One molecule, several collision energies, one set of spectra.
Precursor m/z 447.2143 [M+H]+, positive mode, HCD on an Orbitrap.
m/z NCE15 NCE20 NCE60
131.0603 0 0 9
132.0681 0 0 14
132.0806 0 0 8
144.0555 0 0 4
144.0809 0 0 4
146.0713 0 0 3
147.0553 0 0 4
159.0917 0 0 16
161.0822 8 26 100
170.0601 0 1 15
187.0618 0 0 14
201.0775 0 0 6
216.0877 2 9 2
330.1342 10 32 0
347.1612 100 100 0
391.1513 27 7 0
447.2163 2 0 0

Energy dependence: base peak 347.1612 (C19H19N6O+) at low CE -> 161.0822 (C8H9N4+) at high CE.
Fragments: 391.1513 C20H19N6O3+; 347.1612 C19H19N6O+; 330.1342 C19H16N5O+; 187.0618 C9H7N4O+; 170.0601 C11H8NO+; 161.0822 C8H9N4+; 159.0917 C10H11N2+
Formula: C24H26N6O3
Smiles: c1(NNC(=O)C(Cc2c[nH]c3ccccc23)NC(=O)OC(C)(C)C)ncnc2ccccc12
